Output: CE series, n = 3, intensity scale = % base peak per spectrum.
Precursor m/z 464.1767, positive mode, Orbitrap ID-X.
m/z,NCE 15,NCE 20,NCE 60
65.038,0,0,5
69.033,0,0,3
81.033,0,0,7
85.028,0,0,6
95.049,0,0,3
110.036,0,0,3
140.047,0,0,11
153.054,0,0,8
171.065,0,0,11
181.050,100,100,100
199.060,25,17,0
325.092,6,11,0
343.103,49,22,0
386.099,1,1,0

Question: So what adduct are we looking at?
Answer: [M+NH4]+
Question: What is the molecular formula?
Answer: C19H26O12
Question: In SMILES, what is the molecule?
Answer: COc1cc(C(=O)OCC2OC(OC(C)(C)C(=O)O)C(O)C(O)C2O)cc(OC)c1O
